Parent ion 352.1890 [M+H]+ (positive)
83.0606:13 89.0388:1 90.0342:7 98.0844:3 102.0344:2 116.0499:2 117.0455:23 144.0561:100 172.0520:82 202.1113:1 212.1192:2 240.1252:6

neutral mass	351.1808
formula	C18H21N7O
name	1-methyl-2-(1-methyl-1H-imidazol-2-yl)-4-[4-(1H-1,2,4-triazol-5-yl)benzoyl]piperazine
smiles	C1CN(C)C(c2nccn2C)CN1C(=O)c1ccc(-c2ncn[nH]2)cc1
instrument	Bruker timsTOF Pro 2
collision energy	60 eV
ccs	186.5
